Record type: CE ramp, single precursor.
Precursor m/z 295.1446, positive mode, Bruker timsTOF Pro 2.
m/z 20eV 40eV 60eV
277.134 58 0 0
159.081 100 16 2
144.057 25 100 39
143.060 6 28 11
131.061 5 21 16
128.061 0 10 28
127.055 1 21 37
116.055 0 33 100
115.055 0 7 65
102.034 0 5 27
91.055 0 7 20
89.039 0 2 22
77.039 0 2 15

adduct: [M+H]+
formula: C18H18N2O2
smiles: c1c(OC)cccc1C1CC(O)CN1c1ccc(C#N)cc1
name: 4-[4-hydroxy-2-(3-methoxyphenyl)pyrrolidin-1-yl]benzonitrile
